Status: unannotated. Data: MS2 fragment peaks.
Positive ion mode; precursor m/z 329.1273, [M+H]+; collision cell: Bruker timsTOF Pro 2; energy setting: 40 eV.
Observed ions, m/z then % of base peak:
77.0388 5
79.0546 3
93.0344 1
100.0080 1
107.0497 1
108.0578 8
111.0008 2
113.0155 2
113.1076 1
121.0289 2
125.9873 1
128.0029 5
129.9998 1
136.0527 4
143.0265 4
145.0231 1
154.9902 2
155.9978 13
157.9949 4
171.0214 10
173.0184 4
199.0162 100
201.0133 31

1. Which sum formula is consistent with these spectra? C15H21ClN2O4
2. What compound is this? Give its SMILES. c1c(C(=O)N2CCN(CCO)CC2)cc(Cl)c(OC)c1OC
